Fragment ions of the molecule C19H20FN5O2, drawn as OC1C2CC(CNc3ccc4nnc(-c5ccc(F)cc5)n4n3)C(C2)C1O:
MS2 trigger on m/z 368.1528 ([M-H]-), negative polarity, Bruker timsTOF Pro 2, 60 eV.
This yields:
strong (>30%): 213.0580 [C11H6FN4-]
medium (5-30%): 120.0237 134.0411 158.0412 185.0518 186.0466 188.0633 201.0547 214.0653 228.0684 [C11H7FN5-]
weak (<5%): 97.0298 [C5H5O2-] 103.0549 [C8H7-] 201.0597 201.0645
CCS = 187.7
